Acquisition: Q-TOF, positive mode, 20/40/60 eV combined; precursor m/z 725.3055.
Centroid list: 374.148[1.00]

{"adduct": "[2M+Na]+", "neutral_mass": "351.1583", "formula": "C20H21N3O3"}
